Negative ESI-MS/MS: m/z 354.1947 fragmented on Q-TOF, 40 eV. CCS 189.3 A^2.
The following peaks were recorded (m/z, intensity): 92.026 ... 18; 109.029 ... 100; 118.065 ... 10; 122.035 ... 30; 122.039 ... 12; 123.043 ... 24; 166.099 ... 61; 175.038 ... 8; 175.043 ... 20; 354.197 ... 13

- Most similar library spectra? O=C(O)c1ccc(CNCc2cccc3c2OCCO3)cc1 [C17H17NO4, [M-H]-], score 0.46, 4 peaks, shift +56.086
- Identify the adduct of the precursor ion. [M-H]-
- Formulas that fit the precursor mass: C13H31Cl2N7 (+0.5 ppm), C17H30N3O3P (-1.4 ppm), C19H25N5O2 (+3.2 ppm), C19H33NOS2 (+4.6 ppm), C16H26F5N3 (-7.6 ppm); 32 CHNOPSFCl formulas within 10 ppm
- Molecular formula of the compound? C19H25N5O2
- Assign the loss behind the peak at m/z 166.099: C11H12N2O
- Report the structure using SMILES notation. CC(C)COc1cncc(NCC2CC(=O)N(C)C2c2cccnc2)n1
